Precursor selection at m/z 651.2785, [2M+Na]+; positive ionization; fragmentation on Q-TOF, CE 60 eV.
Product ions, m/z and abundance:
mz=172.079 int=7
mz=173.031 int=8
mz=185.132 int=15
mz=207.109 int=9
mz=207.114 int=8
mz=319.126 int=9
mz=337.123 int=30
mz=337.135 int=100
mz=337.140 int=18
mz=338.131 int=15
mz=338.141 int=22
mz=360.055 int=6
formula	C15H20F2N2O3
smiles	O1CCCC1CNC(=O)NC(C)COc1ccc(F)cc1F
